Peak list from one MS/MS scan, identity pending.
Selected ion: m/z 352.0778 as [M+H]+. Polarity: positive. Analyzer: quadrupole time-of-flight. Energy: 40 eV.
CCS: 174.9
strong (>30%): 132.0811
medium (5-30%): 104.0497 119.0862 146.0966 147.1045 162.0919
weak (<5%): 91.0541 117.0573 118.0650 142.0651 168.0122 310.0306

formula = C17H18ClNO3S
smiles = COc1ccc(Cl)cc1S(=O)(=O)N1c2ccccc2CCC1C
